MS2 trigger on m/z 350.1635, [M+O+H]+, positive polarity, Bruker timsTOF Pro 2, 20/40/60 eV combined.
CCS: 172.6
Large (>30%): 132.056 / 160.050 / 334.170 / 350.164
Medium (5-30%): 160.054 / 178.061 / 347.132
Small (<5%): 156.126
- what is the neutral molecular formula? C16H23N5OS
- Write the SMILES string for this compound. Cc1cnc(C(C)CNC(=O)N2CCC(c3cnn(C)c3)C2)s1
